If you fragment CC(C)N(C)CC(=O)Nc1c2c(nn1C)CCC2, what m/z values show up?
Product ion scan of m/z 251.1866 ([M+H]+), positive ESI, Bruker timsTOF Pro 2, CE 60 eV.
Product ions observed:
68.0502, 4%
70.0652, 5%
80.0480, 9%
82.0659, 9%
83.0602, 14%
84.0804, 4%
86.0965, 100%
93.0446, 10%
94.0638, 13%
97.0606, 4%
97.0763, 9%
107.0605, 5%
110.0716, 34%
121.0772, 9%
123.0769, 7%
138.1038, 15%
CCS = 161.9
